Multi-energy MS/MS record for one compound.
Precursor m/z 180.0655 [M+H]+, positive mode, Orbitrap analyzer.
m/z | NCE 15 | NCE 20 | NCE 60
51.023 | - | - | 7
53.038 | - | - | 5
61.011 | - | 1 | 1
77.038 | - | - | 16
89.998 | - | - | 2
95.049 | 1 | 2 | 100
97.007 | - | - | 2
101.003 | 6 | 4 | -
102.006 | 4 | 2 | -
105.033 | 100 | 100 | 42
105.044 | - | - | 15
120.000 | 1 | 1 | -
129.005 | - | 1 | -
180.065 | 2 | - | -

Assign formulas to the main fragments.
105.033 C7H5O+; 77.038 C6H5+
Formula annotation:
C9H9NO3
Compound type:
Benzenoids > Benzene and substituted derivatives > Benzoic acids and derivatives
Identify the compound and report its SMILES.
O=C(O)CNC(=O)c1ccccc1
Compound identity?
Hippuric acid
